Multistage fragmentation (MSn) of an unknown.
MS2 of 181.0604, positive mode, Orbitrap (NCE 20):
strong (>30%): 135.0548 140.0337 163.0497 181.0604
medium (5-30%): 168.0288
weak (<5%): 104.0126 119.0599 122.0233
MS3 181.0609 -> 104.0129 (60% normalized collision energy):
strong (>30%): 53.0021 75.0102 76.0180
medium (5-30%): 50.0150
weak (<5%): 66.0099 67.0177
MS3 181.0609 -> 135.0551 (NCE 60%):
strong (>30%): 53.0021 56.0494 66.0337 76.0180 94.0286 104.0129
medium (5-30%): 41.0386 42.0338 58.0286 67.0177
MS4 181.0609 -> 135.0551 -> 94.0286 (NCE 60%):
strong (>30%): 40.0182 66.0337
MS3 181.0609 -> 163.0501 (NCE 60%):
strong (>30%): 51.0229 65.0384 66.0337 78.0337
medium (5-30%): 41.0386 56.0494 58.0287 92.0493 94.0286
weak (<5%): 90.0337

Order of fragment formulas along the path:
C8H9N2O3+ -(C2H7NO2)-> C6H2NO+
C8H9N2O3+ -(CH2O2)-> C7H7N2O+ -(C2H3N)-> C5H4NO+
C8H9N2O3+ -(H2O)-> C8H7N2O2+
{"adduct": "[M+H]+", "formula": "C8H8N2O3", "smiles": "CNC(=O)c1cccc(C(=O)O)n1"}
